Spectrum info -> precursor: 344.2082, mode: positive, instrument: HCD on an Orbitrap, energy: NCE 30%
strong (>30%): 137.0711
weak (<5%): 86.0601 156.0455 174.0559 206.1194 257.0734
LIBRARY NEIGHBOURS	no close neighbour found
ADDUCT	[M+H]+
CANDIDATE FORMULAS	C18H25N5O2 (+0.3 ppm), C10H27ClFN9O (-0.6 ppm), C12H31Cl2N7 (-2.6 ppm); 15 CHNOPSFCl formulas within 5 ppm
FORMULA	C18H25N5O2
FRAGMENTS	137.0711 C7H9N2O+
RDBE	9
SMILES	CCc1nn(C)cc1C(=O)N1CCC2CCC21c1nnc(C(C)C)o1
